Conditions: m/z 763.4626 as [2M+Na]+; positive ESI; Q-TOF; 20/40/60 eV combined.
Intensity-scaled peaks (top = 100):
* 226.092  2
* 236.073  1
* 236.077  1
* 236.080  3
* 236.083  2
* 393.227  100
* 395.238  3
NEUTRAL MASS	370.2369
FORMULA	C21H30N4O2
GROUPS	amide, tertiary amine, benzene ring, piperidine, pyrazole
NAME	N-(1,5-dimethyl-3-oxo-2-phenyl-2,3-dihydro-1H-pyrazol-4-yl)-2-(3,5-dimethylpiperidin-1-yl)propanamide
SMILES	Cc1c(NC(=O)C(C)N2CC(C)CC(C)C2)c(=O)n(-c2ccccc2)n1C
